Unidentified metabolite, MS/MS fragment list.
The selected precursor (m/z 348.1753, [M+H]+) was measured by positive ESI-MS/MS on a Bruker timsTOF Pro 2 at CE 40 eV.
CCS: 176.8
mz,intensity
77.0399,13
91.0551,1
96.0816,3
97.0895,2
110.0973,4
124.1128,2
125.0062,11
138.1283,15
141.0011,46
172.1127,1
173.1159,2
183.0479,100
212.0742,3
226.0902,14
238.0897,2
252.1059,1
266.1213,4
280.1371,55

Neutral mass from [M+H]+: 348.1753 - 1.0073 = 347.1680 Da.
There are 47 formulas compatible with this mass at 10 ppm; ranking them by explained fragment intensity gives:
C15H26FN3O3S +0.4 ppm, 100%
C18H25N3O2S +3.7 ppm, 100%
C14H25N3O7 -3.5 ppm, 99%
Tie-break: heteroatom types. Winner C18H25N3O2S (+3.7 ppm, RDBE 8); runner-up C15H26FN3O3S needs more element kinds.
So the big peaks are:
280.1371 C15H22NO2S+, loss of C3H4N2
226.0902 C11H16NO2S+, loss of C7H10N2
183.0479 C9H11O2S+, loss of C9H15N3
141.0011 C6H5O2S+, loss of C12H21N3
138.1283 C9H16N+, loss of C9H10N2O2S
Bond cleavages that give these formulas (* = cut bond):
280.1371 *CC1CCCCN1CCCS(=O)(=O)c1ccccc1
226.0902 *CCN(*)CCCS(=O)(=O)c1ccccc1
183.0479 *CCCS(=O)(=O)c1ccccc1
141.0011 *S(=O)(=O)c1ccccc1
Solution: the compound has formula C18H25N3O2S and SMILES O=S(=O)(CCCN1CCCCC1Cn1cccn1)c1ccccc1.
